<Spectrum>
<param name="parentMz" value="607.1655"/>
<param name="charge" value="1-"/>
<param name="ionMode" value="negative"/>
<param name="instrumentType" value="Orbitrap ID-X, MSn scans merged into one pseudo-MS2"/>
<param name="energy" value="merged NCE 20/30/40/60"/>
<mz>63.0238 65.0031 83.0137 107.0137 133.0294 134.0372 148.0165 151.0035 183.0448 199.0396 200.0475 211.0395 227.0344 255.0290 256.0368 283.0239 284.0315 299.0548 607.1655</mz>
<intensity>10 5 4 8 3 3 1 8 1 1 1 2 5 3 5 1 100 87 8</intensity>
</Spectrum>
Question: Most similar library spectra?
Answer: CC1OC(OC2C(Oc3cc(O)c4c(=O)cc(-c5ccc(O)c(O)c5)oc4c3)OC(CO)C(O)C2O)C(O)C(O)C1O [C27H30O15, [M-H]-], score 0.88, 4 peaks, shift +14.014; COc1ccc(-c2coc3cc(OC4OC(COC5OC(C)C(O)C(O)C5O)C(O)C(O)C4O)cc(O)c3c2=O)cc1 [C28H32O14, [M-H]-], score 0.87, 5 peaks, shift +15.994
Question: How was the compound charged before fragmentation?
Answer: [M-H]-
Question: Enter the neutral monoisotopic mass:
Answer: 608.1741
Question: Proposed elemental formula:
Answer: C28H32O15
Question: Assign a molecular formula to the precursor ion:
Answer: C28H31O15-
Question: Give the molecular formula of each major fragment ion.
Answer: 299.0548 C16H11O6-, 284.0315 C15H8O6-, 256.0368 C14H8O5-, 151.0035 C7H3O4-, 107.0137 C6H3O2-, 83.0137 C4H3O2-, 65.0031 C4HO-, 63.0238 C5H3-
Question: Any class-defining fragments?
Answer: 151.0035 = flavonoid A-ring RDA ion (1,3A-)
Question: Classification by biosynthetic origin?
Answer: Shikimates and Phenylpropanoids; Flavonoids
Question: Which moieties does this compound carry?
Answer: phenol; alcohol; methoxy; glycoside; benzene ring
Question: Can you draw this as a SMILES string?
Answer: COc1ccc(-c2cc(=O)c3c(O)cc(OC4OC(COC5OC(C)C(O)C(O)C5O)C(O)C(O)C4O)cc3o2)cc1O
Question: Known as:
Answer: diosmin
